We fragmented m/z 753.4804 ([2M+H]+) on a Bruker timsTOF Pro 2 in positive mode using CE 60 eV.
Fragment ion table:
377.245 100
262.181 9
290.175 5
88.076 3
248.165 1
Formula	C21H32N2O4
Smiles	CC1(O)CN(C(=O)CC23CC4CC(C2)CC(C(=O)N2CC(C)(O)C2)(C4)C3)C1
Name	1-(3-hydroxy-3-methylazetidin-1-yl)-2-[3-(3-hydroxy-3-methylazetidine-1-carbonyl)adamantan-1-yl]ethan-1-one
